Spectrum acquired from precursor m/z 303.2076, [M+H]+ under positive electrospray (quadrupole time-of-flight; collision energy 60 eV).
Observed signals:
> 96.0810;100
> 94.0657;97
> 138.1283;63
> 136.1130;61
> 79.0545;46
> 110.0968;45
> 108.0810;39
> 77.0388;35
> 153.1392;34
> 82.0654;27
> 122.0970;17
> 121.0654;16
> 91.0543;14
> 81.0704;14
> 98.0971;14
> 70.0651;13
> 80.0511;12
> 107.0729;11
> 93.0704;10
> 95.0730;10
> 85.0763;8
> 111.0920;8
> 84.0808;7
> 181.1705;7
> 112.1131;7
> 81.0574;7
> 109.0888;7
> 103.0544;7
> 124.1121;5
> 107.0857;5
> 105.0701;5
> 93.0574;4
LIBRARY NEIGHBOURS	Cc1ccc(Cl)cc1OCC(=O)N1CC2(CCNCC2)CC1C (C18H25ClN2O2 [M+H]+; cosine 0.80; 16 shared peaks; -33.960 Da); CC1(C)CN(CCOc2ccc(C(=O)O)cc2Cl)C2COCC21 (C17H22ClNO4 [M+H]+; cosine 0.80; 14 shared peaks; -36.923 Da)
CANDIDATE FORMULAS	C18H26N2O2 (+3.0 ppm), C17H31ClO2 (-3.1 ppm), C15H30N2O2S (-8.2 ppm); 12 CHNOPSFCl formulas within 10 ppm
FORMULA	C18H26N2O2
GROUPS	amide, tertiary amine, benzene ring, piperidine
NAME	N-{9-methyl-9-azabicyclo[3.3.1]nonan-3-yl}-2-phenoxypropanamide
SMILES	CC(Oc1ccccc1)C(=O)NC1CC2CCCC(C1)N2C
